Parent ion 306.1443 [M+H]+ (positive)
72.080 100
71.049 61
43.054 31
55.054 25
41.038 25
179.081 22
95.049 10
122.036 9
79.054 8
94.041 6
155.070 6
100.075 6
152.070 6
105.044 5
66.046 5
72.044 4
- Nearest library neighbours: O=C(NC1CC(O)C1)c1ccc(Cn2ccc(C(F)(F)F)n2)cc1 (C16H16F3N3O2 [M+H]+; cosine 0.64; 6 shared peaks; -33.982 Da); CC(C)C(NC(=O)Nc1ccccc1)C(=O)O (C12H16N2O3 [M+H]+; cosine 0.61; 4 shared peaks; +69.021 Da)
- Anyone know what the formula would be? C15H19N3O4
- What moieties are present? amide, methoxy, benzene ring
- Output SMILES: COc1ccc(-c2noc(CNC(=O)C(C)C)n2)cc1OC
- MS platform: Orbitrap ID-X
- Which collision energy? NCE 60%
